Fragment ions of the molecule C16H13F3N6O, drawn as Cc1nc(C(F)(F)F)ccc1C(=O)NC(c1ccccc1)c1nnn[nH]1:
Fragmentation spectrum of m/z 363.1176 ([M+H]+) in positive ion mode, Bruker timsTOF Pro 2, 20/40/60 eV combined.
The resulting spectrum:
Ion m/z = 106.0657 110.0407 140.0311 160.0374 188.0323 205.0586 214.0593 229.0588 292.1063 293.0903 305.0901 363.1178
Int. = 13 7 20 62 100 8 5 5 11 35 10 20
ion = - - [C7H4F2N+] [C7H5F3N+] [C8H5F3NO+] [C8H8F3N2O+] - - - [C15H12F3N2O+] - [C16H14F3N6O+]
